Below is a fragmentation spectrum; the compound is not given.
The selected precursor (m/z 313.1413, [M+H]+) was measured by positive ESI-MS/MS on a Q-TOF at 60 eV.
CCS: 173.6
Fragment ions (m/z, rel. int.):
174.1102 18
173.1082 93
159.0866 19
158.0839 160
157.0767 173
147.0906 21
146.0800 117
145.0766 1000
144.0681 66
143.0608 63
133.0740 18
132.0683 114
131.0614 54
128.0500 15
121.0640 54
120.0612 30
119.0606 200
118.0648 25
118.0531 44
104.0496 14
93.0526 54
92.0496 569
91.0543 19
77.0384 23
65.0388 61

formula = C15H16N6O2
smiles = CCn1c(C(C)Nc2ncc([N+](=O)[O-])cn2)nc2ccccc21
